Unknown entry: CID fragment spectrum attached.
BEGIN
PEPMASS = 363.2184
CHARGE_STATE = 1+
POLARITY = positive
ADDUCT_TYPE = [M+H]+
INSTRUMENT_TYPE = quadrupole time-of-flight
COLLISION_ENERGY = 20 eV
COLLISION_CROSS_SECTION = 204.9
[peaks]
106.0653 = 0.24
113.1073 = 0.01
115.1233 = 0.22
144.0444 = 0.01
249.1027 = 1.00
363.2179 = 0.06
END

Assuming [M+H]+, subtracting the adduct gives 363.2184 - 1.0073 = 362.2111 Da for the neutral.
38 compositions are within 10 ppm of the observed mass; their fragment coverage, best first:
C22H26N4O +1.3 ppm, 100%
C14H28ClFN8 +0.5 ppm, 99%
C12H24F2N10O +2.4 ppm, 99%
C14H30N6O3S +3.1 ppm, 99%
Equal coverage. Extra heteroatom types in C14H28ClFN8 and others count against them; C22H26N4O stands (+1.3 ppm, RDBE 12).
Subformula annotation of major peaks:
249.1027 C16H13N2O+, loss of C6H14N2
115.1233 C6H15N2+, loss of C16H12N2O
106.0653 C7H8N+, loss of C15H19N3O
The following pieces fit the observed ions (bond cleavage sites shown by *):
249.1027 *Cc1ccc(NC(=O)c2cc3ccccc3[nH]2)cc1
115.1233 *N1CCN(CC)CC1
106.0653 *Cc1ccc(N*)cc1
Note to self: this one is CCN1CCN(Cc2ccc(NC(=O)c3cc4ccccc4[nH]3)cc2)CC1, C22H26N4O.
